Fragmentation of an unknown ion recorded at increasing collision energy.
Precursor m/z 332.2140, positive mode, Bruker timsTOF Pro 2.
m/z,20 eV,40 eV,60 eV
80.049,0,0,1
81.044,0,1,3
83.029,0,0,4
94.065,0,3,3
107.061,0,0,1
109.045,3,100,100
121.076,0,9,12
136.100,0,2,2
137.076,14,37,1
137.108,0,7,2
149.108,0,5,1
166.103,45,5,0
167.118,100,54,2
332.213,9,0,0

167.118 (C9H15N2O+) dominates at low energy and 109.045 (C7H6F+) at high energy.
{"adduct": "[M+H]+", "formula": "C19H26FN3O", "name": "{[(2R,3S)-2-(1-ethyl-1H-pyrazol-5-yl)oxolan-3-yl]methyl}[1-(4-fluorophenyl)propan-2-yl]amine", "smiles": "CCn1nccc1C1OCCC1CNC(C)Cc1ccc(F)cc1"}
